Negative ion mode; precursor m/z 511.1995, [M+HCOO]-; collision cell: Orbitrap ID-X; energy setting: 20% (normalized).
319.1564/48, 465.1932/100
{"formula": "C28H26N4O3", "fragments": "465.1932 C28H25N4O3-; 319.1564 C19H19N4O-", "neutral_losses": "CH2O2 (formic acid from the adduct) to 465.1932", "rdbe": "18", "smiles": "O=C(Nc1cccc(C(=O)N2CCC(c3c[nH]c4ncccc34)CC2)c1)C1Cc2ccccc2O1"}
